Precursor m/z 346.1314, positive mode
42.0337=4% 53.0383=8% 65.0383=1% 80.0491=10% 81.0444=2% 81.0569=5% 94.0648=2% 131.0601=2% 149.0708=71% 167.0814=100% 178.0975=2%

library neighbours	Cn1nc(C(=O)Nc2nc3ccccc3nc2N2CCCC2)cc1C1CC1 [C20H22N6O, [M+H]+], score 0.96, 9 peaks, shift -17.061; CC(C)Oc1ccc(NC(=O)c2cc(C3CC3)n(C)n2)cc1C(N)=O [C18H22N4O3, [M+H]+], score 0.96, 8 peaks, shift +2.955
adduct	[M+H]+
formula	C18H20ClN3O2
fragments	149.0708 C8H9N2O+; 81.0569 C5H7N+; 80.0491 C5H6N+; 53.0383 C4H5+; 42.0337 C2H4N+
smiles	Cn1nc(C(=O)N2CCC(Oc3ccccc3Cl)C2)cc1C1CC1
instrument	Orbitrap ID-X
collision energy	NCE 60%
